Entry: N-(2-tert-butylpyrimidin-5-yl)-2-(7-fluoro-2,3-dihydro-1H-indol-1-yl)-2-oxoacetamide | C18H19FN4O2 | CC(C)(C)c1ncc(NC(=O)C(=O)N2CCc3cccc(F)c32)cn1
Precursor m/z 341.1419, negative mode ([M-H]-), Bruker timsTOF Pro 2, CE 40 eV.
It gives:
abundant [> 30 %] | 134.042 [C8H5FN-], 136.057 [C8H7FN-], 277.110 [C16H13N4O-], 293.141 [C17H17N4O-]
less abundant [5–30 %] | 160.040 [C9H6NO2-], 278.116
low abundance [≤ 5 %] | 109.047 [C7H6F-], 116.051 [C8H6N-], 263.095
CCS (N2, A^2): 191.2
